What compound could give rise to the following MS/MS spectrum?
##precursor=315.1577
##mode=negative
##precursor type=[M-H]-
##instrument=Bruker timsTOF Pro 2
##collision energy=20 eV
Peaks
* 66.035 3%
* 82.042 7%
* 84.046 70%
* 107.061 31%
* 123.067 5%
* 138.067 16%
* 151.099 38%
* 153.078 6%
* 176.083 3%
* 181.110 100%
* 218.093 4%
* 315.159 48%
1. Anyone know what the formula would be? C15H20N6O2
2. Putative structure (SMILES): CCn1cnnc1C1CN(C(=O)Nc2ccc(C)nc2)CCO1
